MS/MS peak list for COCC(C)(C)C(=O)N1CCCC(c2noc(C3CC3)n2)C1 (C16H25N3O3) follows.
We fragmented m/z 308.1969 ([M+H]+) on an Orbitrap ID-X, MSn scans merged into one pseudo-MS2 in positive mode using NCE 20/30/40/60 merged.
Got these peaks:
45.0334  43 C2H5O+
52.0308  38 C4H4+
54.0338  39 C3H4N+
55.0540  489 C4H7+
69.0334  27 C4H5O+
72.0441  50 C3H6NO+
78.0338  51 C5H4N+
87.0801  1000 C5H11O+
96.0442  85 C5H6NO+
122.0599  267 C7H8NO+
144.1380  78 C8H18NO+
154.0496  30
155.1174  40
165.0656  122 C8H9N2O2+
276.1705  122 C15H22N3O2+
308.1969  233 C16H26N3O3+
